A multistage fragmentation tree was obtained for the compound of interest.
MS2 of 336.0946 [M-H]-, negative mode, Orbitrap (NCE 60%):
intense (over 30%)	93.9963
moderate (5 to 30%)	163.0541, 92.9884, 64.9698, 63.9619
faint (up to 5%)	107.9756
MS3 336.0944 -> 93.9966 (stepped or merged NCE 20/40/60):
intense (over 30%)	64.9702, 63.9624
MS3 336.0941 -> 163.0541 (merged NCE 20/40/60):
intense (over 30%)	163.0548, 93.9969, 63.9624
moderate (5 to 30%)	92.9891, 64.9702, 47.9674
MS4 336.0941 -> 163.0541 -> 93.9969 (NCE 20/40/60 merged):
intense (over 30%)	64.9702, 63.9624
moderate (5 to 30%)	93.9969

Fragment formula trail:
C11H16F2N5O3S- -(C10H12F2N4O)-> CH4NO2S-
C11H16F2N5O3S- -(C6H5F2N3O)-> C5H11N2O2S- -(C4H7N)-> CH4NO2S-
Question: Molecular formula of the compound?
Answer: C11H17F2N5O3S
Question: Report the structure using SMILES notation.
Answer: FC(F)c1c(NC(=O)N2CCC(S(=O)(=O)NC)C2)cnn1C
Question: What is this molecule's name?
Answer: N-[5-(difluoromethyl)-1-methyl-1H-pyrazol-4-yl]-3-(methylsulfamoyl)pyrrolidine-1-carboxamide
